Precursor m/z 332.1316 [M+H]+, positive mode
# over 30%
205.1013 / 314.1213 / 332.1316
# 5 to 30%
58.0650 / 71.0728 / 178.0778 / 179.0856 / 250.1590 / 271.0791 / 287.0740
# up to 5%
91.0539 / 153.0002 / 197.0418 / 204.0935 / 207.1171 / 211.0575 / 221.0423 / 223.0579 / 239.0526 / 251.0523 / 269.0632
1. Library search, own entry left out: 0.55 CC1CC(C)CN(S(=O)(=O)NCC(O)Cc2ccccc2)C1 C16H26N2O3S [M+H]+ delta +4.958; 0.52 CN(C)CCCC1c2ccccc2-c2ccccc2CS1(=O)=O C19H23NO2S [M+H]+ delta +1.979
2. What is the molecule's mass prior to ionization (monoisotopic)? 331.1242
3. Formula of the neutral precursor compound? C18H21NO3S
4. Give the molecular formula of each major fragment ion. 314.1213 C18H20NO2S+, 271.0791 C16H15O2S+, 205.1013 C16H13+, 178.0778 C14H10+, 58.0650 C3H8N+
5. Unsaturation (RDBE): 9
6. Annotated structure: CN(C)CCC1c2ccccc2C(O)c2ccccc2S1(=O)=O
7. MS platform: Orbitrap ID-X
8. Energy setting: NCE 30
